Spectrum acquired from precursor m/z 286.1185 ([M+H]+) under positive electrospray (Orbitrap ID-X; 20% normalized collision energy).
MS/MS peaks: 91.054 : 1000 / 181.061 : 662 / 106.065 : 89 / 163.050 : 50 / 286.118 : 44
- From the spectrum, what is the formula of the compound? C15H15N3O3
- Interpreted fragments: 163.050 C8H7N2O2+, 106.065 C7H8N+, 91.054 C7H7+
- Substructures: amide, benzene ring, pyrimidine
- SMILES: O=C(NOCc1ccccc1)c1cnc(C2CC2)[nH]c1=O
